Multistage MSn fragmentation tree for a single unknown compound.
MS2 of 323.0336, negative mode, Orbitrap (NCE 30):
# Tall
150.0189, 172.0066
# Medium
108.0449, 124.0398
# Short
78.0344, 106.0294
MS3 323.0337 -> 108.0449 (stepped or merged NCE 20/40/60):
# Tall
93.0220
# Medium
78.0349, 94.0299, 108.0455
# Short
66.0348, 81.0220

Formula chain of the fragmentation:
C13H11N2O6S- -(C7H5NO5S)-> C6H6NO-
Question: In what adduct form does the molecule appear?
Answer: [M-H]-
Question: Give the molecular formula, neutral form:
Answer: C13H12N2O6S
Question: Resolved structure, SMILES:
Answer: COc1cncc(S(=O)(=O)Nc2ccc(C(=O)O)cc2O)c1
